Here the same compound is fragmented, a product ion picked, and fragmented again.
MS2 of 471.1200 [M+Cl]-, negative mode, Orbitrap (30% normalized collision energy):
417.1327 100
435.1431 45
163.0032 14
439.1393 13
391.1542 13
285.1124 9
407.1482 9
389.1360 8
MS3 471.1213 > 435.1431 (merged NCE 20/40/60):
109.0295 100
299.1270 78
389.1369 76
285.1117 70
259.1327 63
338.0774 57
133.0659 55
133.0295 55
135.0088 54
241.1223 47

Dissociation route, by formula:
C25H24ClO7- -(ClH)-> C25H23O7-
1. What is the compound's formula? C25H24O7
2. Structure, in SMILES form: c1(O)ccc2c(c1)OC1Oc3c(CC=C(C)C)c4c(c(O)c3C(=O)C21O)C=CC(C)(C)O4
3. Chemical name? Erysenegalensein J
